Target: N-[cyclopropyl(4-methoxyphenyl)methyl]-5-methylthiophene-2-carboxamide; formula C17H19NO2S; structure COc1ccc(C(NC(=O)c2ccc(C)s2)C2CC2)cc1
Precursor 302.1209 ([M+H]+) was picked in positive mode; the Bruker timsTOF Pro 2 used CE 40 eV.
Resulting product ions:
97.0109 (7, C5H5S+), 125.0066 (100, C6H5OS+), 132.0546 (2), 146.0729 (3, C10H10O+), 146.0764 (2), 161.0983 (7)
CCS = 172.8
